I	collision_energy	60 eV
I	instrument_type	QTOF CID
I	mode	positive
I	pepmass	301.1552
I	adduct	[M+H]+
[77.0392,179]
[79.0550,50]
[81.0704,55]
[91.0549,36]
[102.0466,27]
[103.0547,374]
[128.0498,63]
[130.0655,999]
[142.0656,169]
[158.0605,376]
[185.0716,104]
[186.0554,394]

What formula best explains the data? C17H20N2O3. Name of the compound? 4-hydroxy-8-methyl-N-(oxepan-4-yl)quinoline-3-carboxamide. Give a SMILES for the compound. Cc1cccc2c(O)c(C(=O)NC3CCCOCC3)cnc12.
